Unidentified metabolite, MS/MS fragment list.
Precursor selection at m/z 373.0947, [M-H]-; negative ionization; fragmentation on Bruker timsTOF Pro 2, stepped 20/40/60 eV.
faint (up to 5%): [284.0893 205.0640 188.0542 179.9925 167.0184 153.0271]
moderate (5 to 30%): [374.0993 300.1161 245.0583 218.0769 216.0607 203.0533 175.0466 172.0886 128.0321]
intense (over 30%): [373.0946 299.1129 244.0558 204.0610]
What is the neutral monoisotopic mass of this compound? 374.1013. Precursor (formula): C18H15F2N4OS-. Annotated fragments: 244.0558 C12H10N3OS-; 172.0886 C10H10N3-; 128.0321 C6H4F2N-. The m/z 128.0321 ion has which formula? C6H4F2N-. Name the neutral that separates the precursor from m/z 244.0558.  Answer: C6H5F2N. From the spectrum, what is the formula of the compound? C18H16F2N4OS. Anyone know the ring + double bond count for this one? 12. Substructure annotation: amide, thioether, benzene ring, aryl fluoride. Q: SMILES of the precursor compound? CCc1ccc(-c2nnc(SCC(=O)Nc3ccc(F)c(F)c3)[nH]2)cc1.
